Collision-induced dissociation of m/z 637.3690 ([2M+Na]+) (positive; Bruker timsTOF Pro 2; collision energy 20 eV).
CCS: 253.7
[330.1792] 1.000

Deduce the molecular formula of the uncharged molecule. C16H25N3O3
